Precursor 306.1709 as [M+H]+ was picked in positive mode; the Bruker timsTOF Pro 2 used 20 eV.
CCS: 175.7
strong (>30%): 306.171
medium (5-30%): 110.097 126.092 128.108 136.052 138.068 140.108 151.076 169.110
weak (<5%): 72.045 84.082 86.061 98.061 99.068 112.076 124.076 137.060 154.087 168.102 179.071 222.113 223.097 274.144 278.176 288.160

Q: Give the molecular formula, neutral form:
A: C17H23NO4
Q: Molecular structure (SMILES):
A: COc1cc(C)ccc1OCC(=O)N1CCOC(C2CC2)C1
